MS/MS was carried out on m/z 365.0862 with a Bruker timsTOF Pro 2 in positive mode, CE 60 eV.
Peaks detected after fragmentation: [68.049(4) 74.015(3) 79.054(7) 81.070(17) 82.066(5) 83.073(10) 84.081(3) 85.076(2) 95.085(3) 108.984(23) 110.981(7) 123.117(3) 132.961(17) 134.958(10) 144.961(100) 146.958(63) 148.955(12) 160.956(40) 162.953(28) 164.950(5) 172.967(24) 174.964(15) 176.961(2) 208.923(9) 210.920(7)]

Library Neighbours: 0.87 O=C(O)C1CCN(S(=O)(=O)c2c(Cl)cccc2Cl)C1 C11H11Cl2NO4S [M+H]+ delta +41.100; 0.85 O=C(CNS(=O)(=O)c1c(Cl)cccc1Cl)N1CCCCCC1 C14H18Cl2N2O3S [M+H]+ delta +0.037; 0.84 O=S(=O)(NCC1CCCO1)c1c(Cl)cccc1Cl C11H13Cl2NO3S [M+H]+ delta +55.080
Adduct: [M+H]+
Neutral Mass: 364.0779
Formula: C15H22Cl2N2O2S
Diagnostic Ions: 84.081 = tetrahydropyridinium (piperidine type)
Groups: secondary amine, sulfonamide, benzene ring, piperidine, aryl chloride
Smiles: CC1(C)CC(NS(=O)(=O)c2ccc(Cl)cc2Cl)CC(C)(C)N1
